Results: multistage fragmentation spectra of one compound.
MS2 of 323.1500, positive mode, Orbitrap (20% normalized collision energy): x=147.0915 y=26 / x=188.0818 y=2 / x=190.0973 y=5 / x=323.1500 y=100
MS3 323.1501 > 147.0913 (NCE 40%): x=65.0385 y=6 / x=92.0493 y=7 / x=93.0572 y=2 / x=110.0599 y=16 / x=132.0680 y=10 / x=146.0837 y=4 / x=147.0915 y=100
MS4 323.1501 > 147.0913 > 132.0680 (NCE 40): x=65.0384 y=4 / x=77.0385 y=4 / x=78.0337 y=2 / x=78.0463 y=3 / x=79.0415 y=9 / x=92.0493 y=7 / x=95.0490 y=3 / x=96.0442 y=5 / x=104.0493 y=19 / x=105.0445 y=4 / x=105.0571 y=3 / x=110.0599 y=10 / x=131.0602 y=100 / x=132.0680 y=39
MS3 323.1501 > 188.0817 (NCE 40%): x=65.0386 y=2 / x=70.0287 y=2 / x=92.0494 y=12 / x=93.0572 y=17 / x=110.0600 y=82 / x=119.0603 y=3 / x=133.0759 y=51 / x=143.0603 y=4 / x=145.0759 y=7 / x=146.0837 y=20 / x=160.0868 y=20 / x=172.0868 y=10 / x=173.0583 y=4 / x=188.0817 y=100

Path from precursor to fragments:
C18H19N4O2+ -(C9H8N2O2)-> C9H11N2+ -(CH3)-> C8H8N2+
C18H19N4O2+ -(C8H9NO)-> C10H10N3O+
Adduct	[M+H]+
Formula	C18H18N4O2
Smiles	c1(OC)ccccc1C=NNC(=O)c1c(C)nc2ccc(C)cn12
